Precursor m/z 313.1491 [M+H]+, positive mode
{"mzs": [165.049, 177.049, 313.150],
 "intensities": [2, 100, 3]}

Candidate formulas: C14H27ClFO2P (-1.0 ppm), C17H20N4S (+3.1 ppm), C13H20N4O5 (-5.0 ppm), C15H30Cl2S (-8.7 ppm); 31 CHNOPSFCl formulas within 10 ppm
Which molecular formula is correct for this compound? C17H20N4S
Identify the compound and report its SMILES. CN(CCc1ccncc1)Cc1c(C2CC2)nc2sccn12
Instrument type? Bruker timsTOF Pro 2
CE: 20 eV
